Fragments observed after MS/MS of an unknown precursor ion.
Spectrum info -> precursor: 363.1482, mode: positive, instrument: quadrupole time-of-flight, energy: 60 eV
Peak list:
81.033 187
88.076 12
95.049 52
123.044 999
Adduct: [M+H]+
Neutral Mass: 362.1397
Precursor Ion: C19H24ClN2O3+
Fragments: 123.044 C7H7O2+; 95.049 C6H7O+; 81.033 C5H5O+
Formula: C19H23ClN2O3
Rdbe: 9
Smiles: Cc1cc(C(=O)NCC(c2ccccc2Cl)N2CCOCC2)c(C)o1
